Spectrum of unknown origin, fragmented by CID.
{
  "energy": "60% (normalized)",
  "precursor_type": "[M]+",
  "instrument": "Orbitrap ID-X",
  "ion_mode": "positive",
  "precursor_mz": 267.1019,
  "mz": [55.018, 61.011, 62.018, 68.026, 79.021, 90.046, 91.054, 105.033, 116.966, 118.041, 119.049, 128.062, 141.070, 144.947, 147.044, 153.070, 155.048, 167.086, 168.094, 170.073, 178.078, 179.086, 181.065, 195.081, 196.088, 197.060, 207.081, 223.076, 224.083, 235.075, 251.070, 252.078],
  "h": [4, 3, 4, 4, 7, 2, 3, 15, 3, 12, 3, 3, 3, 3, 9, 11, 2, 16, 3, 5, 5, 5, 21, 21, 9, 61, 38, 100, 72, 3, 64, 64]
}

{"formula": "C17H15O3+", "smiles": "COc1c(C)c(O)cc2[o+]c(-c3ccccc3)ccc12", "name": "Dracorhodin", "reported_from": "Calamus draco"}
